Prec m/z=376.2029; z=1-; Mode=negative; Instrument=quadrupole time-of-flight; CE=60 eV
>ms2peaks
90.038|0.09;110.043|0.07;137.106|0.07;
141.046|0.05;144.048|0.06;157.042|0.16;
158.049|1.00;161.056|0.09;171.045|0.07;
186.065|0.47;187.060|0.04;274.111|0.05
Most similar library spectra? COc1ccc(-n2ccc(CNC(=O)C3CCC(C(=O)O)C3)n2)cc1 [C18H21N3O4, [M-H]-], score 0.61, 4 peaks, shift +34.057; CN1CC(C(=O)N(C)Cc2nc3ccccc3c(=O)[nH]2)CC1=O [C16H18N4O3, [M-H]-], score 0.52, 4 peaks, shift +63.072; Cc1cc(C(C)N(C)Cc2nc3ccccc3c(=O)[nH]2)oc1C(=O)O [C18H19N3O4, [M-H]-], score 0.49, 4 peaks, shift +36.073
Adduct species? [M-H]-
Computed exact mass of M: 377.2103
What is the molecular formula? C23H27N3O2
Annotation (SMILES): CCC(C)N(CCc1ccc2c(c1)CCO2)Cc1nc2ccccc2c(=O)[nH]1
Compound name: 2-{[(butan-2-yl)[2-(2,3-dihydro-1-benzofuran-5-yl)ethyl]amino]methyl}-3,4-dihydroquinazolin-4-one
